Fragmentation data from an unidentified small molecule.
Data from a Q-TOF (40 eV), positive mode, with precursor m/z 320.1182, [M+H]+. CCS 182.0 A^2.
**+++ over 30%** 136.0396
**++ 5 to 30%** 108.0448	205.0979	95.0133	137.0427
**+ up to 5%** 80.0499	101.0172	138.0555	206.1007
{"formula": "C14H17N5O2S", "smiles": "Cc1nsc(N2CCN(C(=O)c3ccc(=O)n(C)c3)CC2)n1"}
